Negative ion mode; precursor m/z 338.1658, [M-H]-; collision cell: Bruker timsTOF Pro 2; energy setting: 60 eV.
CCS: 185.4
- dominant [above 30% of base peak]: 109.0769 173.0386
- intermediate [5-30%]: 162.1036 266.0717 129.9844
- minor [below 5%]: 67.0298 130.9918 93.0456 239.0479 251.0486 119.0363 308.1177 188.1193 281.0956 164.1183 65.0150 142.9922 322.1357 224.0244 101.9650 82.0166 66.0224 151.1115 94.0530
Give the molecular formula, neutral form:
C15H25N5O2S
Write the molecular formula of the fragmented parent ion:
C15H24N5O2S-
Count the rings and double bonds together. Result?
6
Resolved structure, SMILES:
CC(C)n1cc(S(=O)(=O)Nc2cc(CC(C)(C)C)nn2C)cn1
Proper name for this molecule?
N-[3-(2,2-dimethylpropyl)-1-methyl-1H-pyrazol-5-yl]-1-(propan-2-yl)-1H-pyrazole-4-sulfonamide
